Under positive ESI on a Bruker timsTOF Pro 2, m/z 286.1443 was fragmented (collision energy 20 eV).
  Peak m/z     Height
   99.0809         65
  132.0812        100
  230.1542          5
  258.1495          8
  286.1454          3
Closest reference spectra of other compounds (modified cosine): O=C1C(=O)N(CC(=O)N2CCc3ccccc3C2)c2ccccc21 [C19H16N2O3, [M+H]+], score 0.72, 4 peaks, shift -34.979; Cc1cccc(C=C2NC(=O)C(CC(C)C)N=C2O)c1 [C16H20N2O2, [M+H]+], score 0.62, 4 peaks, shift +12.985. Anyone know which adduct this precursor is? [M+H-NH3]+. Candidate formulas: C10H22N8OS (-0.5 ppm), C17H22N2O3 (+1.8 ppm), C15H24F2N2S (+2.5 ppm), C17H22F4 (-7.3 ppm); 21 CHNOPSFCl formulas within 10 ppm. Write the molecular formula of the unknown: C17H22N2O3. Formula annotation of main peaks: 258.1495 C16H20NO2+, 230.1542 C15H20NO+, 132.0812 C9H10N+, 99.0809 C6H11O+. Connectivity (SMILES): CC1CC(C)C(C(=O)N2Cc3ccccc3CC2C(N)=O)O1. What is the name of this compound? (3S)-2-(3,5-dimethyloxolane-2-carbonyl)-1,2,3,4-tetrahydroisoquinoline-3-carboxamide.
